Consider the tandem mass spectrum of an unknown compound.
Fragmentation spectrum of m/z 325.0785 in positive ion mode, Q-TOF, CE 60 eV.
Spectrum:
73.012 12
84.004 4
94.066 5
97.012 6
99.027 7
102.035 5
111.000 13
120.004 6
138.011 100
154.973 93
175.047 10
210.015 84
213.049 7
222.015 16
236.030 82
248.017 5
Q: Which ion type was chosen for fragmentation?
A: [M+H]+
Q: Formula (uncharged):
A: C15H17ClN2O2S
Q: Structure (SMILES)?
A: COCC(=O)NC(C)c1sc(-c2ccc(Cl)cc2)nc1C
Q: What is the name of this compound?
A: N-{1-[2-(4-chlorophenyl)-4-methyl-1,3-thiazol-5-yl]ethyl}-2-methoxyacetamide
